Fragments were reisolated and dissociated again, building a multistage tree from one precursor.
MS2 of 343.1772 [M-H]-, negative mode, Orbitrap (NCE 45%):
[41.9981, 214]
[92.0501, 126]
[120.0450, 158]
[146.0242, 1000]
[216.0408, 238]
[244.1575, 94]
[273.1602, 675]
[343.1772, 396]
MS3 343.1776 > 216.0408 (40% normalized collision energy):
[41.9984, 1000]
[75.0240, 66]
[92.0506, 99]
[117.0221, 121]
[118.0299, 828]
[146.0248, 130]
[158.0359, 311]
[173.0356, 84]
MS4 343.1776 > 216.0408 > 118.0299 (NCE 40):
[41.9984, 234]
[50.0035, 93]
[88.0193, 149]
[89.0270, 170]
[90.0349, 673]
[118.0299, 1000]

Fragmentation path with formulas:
C18H23N4O3- -(C8H17N)-> C10H6N3O3- -(C3H2N2O2)-> C7H4NO-
FORMULA: C18H24N4O3
SMILES: CC1CCN(C(=O)Nc2ccc(C3=NNC(=O)CO3)cc2)CC1(C)C
